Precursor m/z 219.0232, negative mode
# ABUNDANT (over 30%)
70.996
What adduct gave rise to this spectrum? [M-H]-. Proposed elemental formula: C10H8N2O2S. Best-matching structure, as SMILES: Cc1nc(-c2ccccn2)sc1C(=O)O. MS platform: Orbitrap ID-X. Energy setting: NCE 60.
